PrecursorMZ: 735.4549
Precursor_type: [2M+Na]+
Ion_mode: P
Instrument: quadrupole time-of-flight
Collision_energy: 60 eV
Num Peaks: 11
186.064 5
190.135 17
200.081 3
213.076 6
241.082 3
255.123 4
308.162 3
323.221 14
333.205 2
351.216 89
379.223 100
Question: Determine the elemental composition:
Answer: C19H28N6O
Question: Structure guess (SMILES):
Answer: C12(CCCCC1)CN(C(=O)c1nnn(-c3ccn(C)n3)c1C)C2C(C)C
